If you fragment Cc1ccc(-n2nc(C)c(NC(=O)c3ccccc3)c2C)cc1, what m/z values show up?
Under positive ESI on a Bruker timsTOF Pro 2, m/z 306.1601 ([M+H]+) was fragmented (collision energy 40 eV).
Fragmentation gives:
|m/z|Abund|
|-----|-----|
|77.039|287|
|91.055|61|
|105.034|999|
|132.082|205|
|143.075|30|
|144.082|73|
|158.097|58|
|170.085|58|
|171.092|31|
|185.108|91|
|186.103|37|
|200.119|27|
|201.126|45|
|273.126|28|
|288.150|86|
|306.161|54|
CCS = 180.7
